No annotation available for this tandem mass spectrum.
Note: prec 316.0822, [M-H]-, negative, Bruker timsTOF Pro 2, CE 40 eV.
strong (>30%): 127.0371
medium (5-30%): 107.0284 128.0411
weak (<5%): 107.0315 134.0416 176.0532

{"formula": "C14H17F2NO3S", "smiles": "CC1(C)CN(C(=O)Cc2cc(F)ccc2F)CCS1(=O)=O"}
